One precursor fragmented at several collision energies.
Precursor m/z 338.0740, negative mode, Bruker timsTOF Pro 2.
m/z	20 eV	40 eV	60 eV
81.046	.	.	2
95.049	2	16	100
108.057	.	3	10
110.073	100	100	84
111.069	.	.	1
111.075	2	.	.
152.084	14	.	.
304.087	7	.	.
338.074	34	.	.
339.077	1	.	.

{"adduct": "[M-H]-", "fragments": "152.084 C7H10N3O-, 110.073 C5H8N3-", "formula": "C15H18ClN3O2S", "smiles": "c1(Cl)ccc(OC)cc1CSCC(=O)Nc1cc(C)nn1C"}
